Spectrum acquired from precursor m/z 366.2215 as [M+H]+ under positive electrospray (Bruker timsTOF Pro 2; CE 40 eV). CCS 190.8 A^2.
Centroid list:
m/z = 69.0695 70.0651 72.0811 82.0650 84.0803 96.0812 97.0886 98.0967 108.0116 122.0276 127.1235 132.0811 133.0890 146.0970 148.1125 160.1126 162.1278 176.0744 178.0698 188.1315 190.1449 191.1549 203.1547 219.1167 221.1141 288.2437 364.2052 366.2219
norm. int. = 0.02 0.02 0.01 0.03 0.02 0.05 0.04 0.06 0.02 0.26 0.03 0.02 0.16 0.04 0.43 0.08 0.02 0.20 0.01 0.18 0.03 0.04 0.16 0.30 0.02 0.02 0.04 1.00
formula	C19H31N3O2S
smiles	Cc1cccc(N2CCN(CC3CCCN(S(C)(=O)=O)C3)CC2)c1C
